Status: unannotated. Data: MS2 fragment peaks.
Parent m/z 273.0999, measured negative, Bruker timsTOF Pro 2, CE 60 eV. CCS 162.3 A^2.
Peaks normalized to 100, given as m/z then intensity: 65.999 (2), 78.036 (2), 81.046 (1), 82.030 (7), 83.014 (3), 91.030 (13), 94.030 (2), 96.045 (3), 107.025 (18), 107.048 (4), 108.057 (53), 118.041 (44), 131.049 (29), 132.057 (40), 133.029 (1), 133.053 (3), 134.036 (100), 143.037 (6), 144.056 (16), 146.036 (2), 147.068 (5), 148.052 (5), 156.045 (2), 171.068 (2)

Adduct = [M-H]-
Formula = C13H14N4O3
Smiles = CC(=O)Nc1cccnc1NC(=O)c1c(C)noc1C
